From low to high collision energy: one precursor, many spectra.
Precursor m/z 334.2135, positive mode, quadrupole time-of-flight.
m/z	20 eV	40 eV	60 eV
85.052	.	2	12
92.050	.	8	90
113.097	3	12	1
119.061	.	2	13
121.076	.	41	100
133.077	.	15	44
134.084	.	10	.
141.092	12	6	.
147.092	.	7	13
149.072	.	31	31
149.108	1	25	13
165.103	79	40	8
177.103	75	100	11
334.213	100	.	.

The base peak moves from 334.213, C18H28N3O3+, at the lowest energy to 121.076, C7H9N2+, at the highest.
ADDUCT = [M+H]+
FORMULA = C18H27N3O3
NAME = 2-ethyl-N-{[2-(morpholin-4-yl)pyridin-3-yl]methyl}oxane-3-carboxamide
SMILES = CCC1OCCCC1C(=O)NCc1cccnc1N1CCOCC1
